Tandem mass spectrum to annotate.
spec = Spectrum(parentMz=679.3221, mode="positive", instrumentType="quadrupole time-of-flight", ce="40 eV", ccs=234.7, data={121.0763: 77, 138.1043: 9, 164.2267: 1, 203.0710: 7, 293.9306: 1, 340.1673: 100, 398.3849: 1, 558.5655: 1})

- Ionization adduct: [2M+H]+
- Neutral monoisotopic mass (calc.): 339.1583
- What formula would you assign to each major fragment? 340.1673 C19H22N3O3+; 203.0710 C12H11O3+; 138.1043 C7H12N3+; 121.0763 C7H9N2+
- Identify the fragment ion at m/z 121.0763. C7H9N2+
- Composition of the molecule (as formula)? C19H21N3O3
- Unsaturation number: 11
- Assigned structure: C1(C(=O)NC2CCc3cn[nH]c3C2)CC1c1ccc2c(c1)OCCO2
- Molecule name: 2-(2,3-dihydro-1,4-benzodioxin-6-yl)-N-(4,5,6,7-tetrahydro-1H-indazol-6-yl)cyclopropane-1-carboxamide
